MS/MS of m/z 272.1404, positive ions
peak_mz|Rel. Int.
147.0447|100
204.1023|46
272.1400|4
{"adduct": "[M+H]+", "candidate_formulas": "C13H22NO3P (-2.2 ppm), C14H22ClNO2 (-2.9 ppm), C15H17N3O2 (+3.9 ppm); 19 CHNOPSFCl formulas within 10 ppm", "formula": "C15H17N3O2", "smiles": "CC(Cn1cccn1)NC(=O)c1ccc2c(c1)CCO2", "instrument": "Bruker timsTOF Pro 2", "collision_energy": "20 eV"}
